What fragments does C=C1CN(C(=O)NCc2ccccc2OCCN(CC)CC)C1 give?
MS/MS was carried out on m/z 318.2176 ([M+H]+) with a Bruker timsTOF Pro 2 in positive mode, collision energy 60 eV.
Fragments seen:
70.0653:75
72.0807:574
77.0388:24
84.0806:56
91.0548:103
100.1123:999
105.0699:31
107.0499:29
115.0537:32
